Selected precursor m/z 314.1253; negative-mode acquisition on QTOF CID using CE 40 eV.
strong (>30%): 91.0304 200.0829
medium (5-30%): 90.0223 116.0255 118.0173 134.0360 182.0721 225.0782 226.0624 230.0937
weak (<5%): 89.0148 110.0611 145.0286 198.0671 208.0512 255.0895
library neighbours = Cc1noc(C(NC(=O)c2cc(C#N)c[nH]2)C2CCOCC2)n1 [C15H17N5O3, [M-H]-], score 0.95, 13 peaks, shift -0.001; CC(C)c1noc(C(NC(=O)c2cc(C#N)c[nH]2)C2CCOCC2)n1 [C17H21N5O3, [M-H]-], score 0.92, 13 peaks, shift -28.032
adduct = [M-H]-
candidate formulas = C9H18N9O2P (+1.5 ppm), C15H17N5O3 (-1.8 ppm), C10H26ClN5S2 (+2.4 ppm), C8H22FN7OS2 (+4.6 ppm); 34 CHNOPSFCl formulas within 10 ppm
formula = C15H17N5O3
fragments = 200.0829 C11H10N3O-; 116.0255 C6H2N3-; 91.0304 C5H3N2-
rdbe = 10
smiles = O=C(NC(c1nc(C)no1)C1CCOCC1)c1ccc(C#N)[nH]1
